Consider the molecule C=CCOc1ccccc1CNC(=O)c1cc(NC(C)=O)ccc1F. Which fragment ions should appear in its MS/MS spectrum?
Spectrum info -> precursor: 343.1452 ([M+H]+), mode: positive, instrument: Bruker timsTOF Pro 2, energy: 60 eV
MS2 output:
77.039  9 <C6H5+>; 79.055  4; 83.030  5; 91.054  100 <C7H7+>; 103.054  4 <C8H7+>; 107.050  18 <C7H7O+>; 110.040  14 <C6H5FN+>; 115.055  5; 131.049  6 <C9H7O+>; 132.057  8 <C9H8O+>; 138.036  4 <C7H5FNO+>; 180.046  6 <C9H7FNO2+>
